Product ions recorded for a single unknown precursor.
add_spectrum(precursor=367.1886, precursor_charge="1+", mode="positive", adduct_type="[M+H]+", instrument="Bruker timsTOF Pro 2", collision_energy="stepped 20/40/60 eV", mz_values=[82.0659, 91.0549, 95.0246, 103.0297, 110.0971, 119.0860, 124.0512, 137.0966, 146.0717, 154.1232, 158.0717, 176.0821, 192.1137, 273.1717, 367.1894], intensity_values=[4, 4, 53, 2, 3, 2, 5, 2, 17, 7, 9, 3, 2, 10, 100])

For [M+H]+ the neutral molecule weighs 367.1886 - 1.0073 = 366.1813.
Taking C19H22N6O2 from the 60 candidates at 10 ppm (+2.5 ppm error, RDBE 12).
Key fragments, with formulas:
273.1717 C15H21N4O+, loss of C4H2N2O
158.0717 C9H8N3+, loss of C10H15N3O2
154.1232 C9H16NO+, loss of C10H7N5O
146.0717 C8H8N3+, loss of C11H15N3O2
124.0512 C5H6N3O+, loss of C14H17N3O
95.0246 C4H3N2O+, loss of C15H20N4O
91.0549 C7H7+, loss of C12H16N6O2
82.0659 C5H8N+, loss of C14H15N5O2
Bond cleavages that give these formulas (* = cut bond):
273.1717 *N1CCC(C2OCCC2Nc2ccc(C#N)cn2)CC1
158.0717 *CCC(*)Nc1ccc(C#N)cn1
154.1232 *C1CCOC1C1CCN(*)CC1
146.0717 *CC(*)Nc1ccc(C#N)cn1
The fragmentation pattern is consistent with N#Cc1ccc(NC2CCOC2C2CCN(C(=O)c3cc[nH]n3)CC2)nc1, formula C19H22N6O2.
